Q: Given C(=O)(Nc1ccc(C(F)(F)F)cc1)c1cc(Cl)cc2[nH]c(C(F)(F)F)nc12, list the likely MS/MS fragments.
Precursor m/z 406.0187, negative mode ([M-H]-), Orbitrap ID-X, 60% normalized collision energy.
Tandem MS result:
161.022:2 183.017:58 218.994:100 406.017:4
